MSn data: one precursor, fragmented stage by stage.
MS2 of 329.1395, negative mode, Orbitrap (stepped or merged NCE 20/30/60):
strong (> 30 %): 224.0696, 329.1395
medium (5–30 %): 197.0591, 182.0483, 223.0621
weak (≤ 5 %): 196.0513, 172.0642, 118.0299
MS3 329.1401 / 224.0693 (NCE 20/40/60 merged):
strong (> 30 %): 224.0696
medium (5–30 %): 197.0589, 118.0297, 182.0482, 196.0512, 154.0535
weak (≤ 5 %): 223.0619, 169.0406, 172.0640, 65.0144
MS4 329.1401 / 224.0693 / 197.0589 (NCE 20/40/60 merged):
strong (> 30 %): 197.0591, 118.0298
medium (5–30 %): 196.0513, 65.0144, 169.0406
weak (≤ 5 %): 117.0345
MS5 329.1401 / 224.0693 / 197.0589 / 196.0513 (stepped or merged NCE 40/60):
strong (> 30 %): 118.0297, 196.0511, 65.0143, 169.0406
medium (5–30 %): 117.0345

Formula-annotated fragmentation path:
C20H17N4O-, minus C8H9 gives C12H8N4O-, minus CHN gives C11H7N3O-, minus H gives C11H6N3O-
1. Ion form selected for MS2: [M-H]-
2. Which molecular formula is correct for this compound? C20H18N4O
3. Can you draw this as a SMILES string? CC(Nc1ncnc2[nH]c(-c3ccc(O)cc3)cc12)c1ccccc1
